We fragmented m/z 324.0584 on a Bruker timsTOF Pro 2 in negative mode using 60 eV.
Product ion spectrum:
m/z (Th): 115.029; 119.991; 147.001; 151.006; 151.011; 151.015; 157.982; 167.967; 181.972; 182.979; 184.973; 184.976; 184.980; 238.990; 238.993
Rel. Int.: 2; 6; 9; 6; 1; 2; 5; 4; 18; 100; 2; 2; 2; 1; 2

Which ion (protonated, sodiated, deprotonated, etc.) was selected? [M-H]-. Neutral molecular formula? C14H16ClN3O2S. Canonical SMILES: CC(=O)NC(C(=O)Nc1nc2cc(Cl)ccc2s1)C(C)C. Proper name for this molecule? N-(5-chloro-1,3-benzothiazol-2-yl)-2-acetamido-3-methylbutanamide.
